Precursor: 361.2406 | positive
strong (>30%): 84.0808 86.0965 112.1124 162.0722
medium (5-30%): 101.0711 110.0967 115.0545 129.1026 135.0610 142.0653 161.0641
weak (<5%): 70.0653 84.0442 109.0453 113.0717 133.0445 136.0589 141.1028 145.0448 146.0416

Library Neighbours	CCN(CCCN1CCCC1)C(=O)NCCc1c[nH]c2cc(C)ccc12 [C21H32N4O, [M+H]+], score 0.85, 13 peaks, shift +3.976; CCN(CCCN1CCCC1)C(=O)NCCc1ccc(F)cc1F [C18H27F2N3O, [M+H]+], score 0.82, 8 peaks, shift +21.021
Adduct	[M+H]+
Neutral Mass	360.2325
Candidate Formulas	C12H31ClF2N8 (+1.4 ppm), C20H29FN4O (+2.2 ppm), C23H28N4 (+5.3 ppm); 23 CHNOPSFCl formulas within 10 ppm
Formula	C20H29FN4O
Smiles	CCN(CCCN1CCCC1)C(=O)NCCc1c[nH]c2ccc(F)cc12
Name	3-ethyl-1-[2-(5-fluoro-1H-indol-3-yl)ethyl]-3-[3-(pyrrolidin-1-yl)propyl]urea
Instrument	Bruker timsTOF Pro 2
Collision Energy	60 eV
Ccs	181.8
